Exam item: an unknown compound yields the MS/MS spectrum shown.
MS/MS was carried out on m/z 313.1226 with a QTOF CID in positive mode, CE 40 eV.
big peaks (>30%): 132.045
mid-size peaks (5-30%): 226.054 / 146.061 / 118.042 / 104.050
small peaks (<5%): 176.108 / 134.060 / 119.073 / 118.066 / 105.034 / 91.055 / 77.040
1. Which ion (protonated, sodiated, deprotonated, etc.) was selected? [M+H]+
2. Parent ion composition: C14H21N2O4S+
3. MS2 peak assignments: 226.054 C10H12NO3S+, 132.045 C8H6NO+, 104.050 C7H6N+
4. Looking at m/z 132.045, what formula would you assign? C8H6NO+
5. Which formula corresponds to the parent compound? C14H20N2O4S
6. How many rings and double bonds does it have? 6
7. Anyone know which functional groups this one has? amide; alcohol; sulfonamide; benzene ring
8. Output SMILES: CCS(=O)(=O)NCc1ccc(C(=O)N2CC(C)(O)C2)cc1
9. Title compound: N-{[4-(3-hydroxy-3-methylazetidine-1-carbonyl)phenyl]methyl}ethane-1-sulfonamide
